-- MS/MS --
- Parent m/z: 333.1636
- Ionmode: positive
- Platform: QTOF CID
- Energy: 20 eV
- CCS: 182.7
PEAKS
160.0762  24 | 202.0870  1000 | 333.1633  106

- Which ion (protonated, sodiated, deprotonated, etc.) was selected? [M+H]+
- MONOISOTOPIC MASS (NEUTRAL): 332.1558
- Anyone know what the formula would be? C18H24N2O2S
- Give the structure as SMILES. c1cc2c(cc1C(=O)N1CCSC(C)C1C)CCCN2C(C)=O
- Library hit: 1-[6-(2,3-dimethylthiomorpholine-4-carbonyl)-1,2,3,4-tetrahydroquinolin-1-yl]ethan-1-one
